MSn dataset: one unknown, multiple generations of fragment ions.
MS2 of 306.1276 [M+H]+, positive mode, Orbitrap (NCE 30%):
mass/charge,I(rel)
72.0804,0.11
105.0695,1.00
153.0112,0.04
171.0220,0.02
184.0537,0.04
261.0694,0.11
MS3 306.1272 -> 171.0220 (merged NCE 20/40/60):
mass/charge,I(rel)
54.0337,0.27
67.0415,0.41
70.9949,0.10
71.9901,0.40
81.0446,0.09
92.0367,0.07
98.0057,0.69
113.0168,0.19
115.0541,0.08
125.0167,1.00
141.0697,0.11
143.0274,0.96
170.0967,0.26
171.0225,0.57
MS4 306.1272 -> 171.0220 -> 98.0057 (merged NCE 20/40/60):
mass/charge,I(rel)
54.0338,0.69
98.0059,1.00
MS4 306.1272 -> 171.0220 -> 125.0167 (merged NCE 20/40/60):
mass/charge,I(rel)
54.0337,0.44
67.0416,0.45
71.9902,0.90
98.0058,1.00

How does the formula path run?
C15H20N3O2S+ -(C9H13N)-> C6H7N2O2S+ -(CH2O2)-> C5H5N2S+
{"formula": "C15H19N3O2S", "smiles": "c1(CSc2ncc(CO)n2CC(=O)NC)ccccc1C"}
